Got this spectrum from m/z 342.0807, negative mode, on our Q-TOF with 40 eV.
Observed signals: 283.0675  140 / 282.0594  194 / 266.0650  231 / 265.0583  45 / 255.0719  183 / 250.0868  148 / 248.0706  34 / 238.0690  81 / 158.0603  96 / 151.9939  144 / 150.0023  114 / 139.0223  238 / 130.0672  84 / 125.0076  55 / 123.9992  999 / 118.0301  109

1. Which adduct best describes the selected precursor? [M-H]-
2. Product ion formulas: 282.0594 C16H12NO2S-, 266.0650 C16H12NOS-, 250.0868 C16H12NO2-, 139.0223 C7H7OS-, 123.9992 C6H4OS-
3. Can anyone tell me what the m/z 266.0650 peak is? C16H12NOS-
4. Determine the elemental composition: C18H17NO4S
5. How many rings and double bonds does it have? 11
6. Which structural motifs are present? carboxylic acid; amide; benzene ring
7. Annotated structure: CS(=O)c1ccc(C(=O)N2Cc3ccccc3CC2C(=O)O)cc1
